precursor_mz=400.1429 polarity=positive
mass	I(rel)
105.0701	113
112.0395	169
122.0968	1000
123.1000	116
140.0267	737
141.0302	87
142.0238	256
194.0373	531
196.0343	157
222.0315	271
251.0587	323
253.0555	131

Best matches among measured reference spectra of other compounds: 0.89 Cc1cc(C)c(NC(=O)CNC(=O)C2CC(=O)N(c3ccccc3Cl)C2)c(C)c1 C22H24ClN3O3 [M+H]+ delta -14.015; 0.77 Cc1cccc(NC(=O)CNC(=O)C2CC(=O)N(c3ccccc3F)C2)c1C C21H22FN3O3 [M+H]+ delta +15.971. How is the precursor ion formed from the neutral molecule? [M+H]+. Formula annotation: C21H22ClN3O3. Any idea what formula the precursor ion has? C21H23ClN3O3+. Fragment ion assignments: 251.0587 C12H12ClN2O2+, 222.0315 C11H9ClNO2+, 194.0373 C10H9ClNO+, 140.0267 C7H7ClN+, 122.0968 C8H12N+, 112.0395 C5H6NO2+, 105.0701 C8H9+. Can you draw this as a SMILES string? O=C(NCC(=O)Nc1c(C)cccc1C)C1CC(=O)N(c2ccc(Cl)cc2)C1. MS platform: Bruker timsTOF Pro 2. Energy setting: 40 eV. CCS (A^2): 191.7.
